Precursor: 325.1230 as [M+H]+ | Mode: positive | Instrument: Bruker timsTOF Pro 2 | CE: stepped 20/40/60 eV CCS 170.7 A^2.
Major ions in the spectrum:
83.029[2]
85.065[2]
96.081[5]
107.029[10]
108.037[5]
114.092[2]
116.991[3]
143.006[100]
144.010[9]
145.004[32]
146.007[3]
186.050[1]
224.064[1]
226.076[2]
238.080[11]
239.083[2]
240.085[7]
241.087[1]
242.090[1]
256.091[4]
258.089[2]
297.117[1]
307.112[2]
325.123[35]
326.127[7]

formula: C15H18ClFN4O
name: 1-[(4-chloro-3-fluorophenyl)methyl]-3-[(1H-1,2,3-triazol-1-yl)methyl]piperidin-3-ol
smiles: OC1(Cn2ccnn2)CCCN(Cc2ccc(Cl)c(F)c2)C1
